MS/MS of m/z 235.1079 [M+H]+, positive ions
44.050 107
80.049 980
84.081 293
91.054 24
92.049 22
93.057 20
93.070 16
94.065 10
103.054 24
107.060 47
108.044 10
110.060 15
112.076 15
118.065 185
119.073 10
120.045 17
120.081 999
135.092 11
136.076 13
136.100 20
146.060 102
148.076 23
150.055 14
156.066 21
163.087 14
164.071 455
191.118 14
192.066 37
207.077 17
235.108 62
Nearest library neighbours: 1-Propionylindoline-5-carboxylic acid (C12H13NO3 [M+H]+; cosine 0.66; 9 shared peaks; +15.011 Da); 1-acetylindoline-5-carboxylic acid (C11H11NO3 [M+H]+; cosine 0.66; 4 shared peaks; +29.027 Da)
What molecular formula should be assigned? C12H14N2O3
Formula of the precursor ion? C12H15N2O3+
IHD? 7
Functional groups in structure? carboxylic acid, lactam, pyridine
Structure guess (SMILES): CCN1C(=O)CC(C(=O)O)C1c1cccnc1
MS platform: Orbitrap ID-X
Which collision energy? 45% (normalized)
